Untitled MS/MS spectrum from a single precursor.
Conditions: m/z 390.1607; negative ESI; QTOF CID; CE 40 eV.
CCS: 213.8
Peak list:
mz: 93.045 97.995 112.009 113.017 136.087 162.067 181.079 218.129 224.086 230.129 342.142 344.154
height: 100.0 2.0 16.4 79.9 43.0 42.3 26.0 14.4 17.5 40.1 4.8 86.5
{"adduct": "[M+HCOO]-", "formula": "C17H23N5OS", "smiles": "Cc1csc(N2CCC(C(=O)NCCNc3ccncc3)CC2)n1"}
